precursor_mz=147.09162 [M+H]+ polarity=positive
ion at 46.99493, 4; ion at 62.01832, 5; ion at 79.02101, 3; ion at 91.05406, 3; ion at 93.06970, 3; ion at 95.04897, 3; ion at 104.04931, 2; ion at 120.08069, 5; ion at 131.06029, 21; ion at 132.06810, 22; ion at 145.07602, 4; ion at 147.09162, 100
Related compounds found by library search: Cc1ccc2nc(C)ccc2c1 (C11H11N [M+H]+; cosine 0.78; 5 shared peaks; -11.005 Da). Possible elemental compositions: C9H10N2 (-0.4 ppm). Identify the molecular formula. C9H10N2. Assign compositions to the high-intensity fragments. 132.06810 C8H8N2+, 131.06029 C8H7N2+. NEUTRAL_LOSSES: CH3 (a methyl radical) to 132.06810. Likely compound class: Benzimidazoles. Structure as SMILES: Cc1cc2nc[nH]c2cc1C. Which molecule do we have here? 5,6-Dimethylbenzimidazole. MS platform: Orbitrap ID-X. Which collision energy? stepped or merged NCE 20/60.
